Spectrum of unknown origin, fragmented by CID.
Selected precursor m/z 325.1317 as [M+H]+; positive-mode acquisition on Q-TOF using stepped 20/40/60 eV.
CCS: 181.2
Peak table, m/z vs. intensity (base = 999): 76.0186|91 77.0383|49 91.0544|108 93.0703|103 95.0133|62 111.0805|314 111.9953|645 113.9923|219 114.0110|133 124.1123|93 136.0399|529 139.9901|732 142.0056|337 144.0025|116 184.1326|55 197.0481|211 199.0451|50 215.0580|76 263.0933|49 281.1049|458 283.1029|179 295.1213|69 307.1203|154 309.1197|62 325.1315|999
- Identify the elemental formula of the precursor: C16H22ClN2O3+
- Major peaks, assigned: 281.1049 C14H18ClN2O2+, 142.0056 C6H5ClNO+, 139.9901 C6H3ClNO+, 111.9953 C5H3ClN+, 111.0805 C7H11O+
- Precursor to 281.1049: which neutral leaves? C2H4O
- Molecular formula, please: C16H21ClN2O3
- What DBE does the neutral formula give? 7
- Anyone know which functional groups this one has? amide, pyridine, morpholine, aryl chloride
- Translate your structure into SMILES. CC1CC2(CCO1)CN(C(=O)c1cncc(Cl)c1)CC(C)O2
